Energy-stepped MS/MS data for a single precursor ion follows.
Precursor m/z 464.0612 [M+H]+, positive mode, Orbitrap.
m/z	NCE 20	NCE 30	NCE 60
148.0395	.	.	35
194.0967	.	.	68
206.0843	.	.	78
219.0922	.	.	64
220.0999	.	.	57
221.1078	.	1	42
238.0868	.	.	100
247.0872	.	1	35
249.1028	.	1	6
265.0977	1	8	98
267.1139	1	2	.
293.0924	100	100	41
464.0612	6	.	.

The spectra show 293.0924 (C17H13N2O3+) as the strongest signal at low energy, with 238.0868 (C15H12NO2+) taking its place at high energy.
FORMULA: C23H18BrN3O3
SMILES: Cc1cc(C=C(C#N)C(=O)Nc2cccc(Br)c2)c(C)n1-c1ccc(C(=O)O)cc1
